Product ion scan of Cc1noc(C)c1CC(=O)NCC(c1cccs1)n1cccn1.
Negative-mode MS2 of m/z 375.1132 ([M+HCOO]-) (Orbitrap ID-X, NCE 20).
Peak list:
44.9977 ... 1.00
67.0296 ... 0.06 [C3H3N2-]
153.0663 ... 0.09 [C7H9N2O2-]
163.0328 ... 0.03 [C8H7N2S-]
329.1073 ... 0.88 [C16H17N4O2S-]
